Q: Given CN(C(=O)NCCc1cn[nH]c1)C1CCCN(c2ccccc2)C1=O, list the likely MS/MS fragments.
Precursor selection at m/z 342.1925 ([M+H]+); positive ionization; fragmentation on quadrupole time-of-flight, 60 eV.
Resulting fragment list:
strong (>30%): 84.0817 95.0612
medium (5-30%): 68.0505 112.0763 113.0353 155.0822
weak (<5%): 69.0455 82.0661 98.0610 122.0716 138.0671 150.0670
